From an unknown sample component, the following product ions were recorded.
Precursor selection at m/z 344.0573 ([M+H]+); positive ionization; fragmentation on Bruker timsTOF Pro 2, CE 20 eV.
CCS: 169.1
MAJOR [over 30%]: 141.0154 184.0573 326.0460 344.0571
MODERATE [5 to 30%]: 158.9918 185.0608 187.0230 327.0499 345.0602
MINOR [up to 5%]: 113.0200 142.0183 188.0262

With [M+H]+ as the ion type, we get M = 344.0573 - 1.0073 = 343.0500.
Against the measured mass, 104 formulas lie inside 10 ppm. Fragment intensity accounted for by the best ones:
C10H7F6N5O2 -1.1 ppm, 94%
C9H17N3O7S2 -2.2 ppm, 94%
C11H18ClNO7S +2.3 ppm, 95%
C17H10FNO6 +2.4 ppm, 94%
C15H12F3NO3S +3.0 ppm, 94%
No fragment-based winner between C15H12F3NO3S and C11H18ClNO7S; C15H12F3NO3S is assigned (+3.0 ppm, RDBE 9).
The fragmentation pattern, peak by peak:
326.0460 C15H11F3NO2S+, loss of water (H2O)
184.0573 C9H8F2NO+, loss of C6H5FO2S
Substructures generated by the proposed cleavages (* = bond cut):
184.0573 *CCNC(=O)c1cc(F)ccc1F
In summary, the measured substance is C(CS(=O)(=O)c1ccccc1F)NC(=O)c1cc(F)ccc1F, of composition C15H12F3NO3S.
